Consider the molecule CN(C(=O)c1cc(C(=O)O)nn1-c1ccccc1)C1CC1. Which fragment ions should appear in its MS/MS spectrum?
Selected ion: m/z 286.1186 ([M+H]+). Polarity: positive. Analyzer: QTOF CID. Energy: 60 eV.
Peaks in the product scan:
# intense [over 30%]
77.0391 / 89.0389 / 116.0497 / 142.0530
# moderate [5 to 30%]
102.0339 / 104.0261 / 114.0340 / 115.0417 / 115.0546 / 130.0658 / 155.0617 / 171.0553
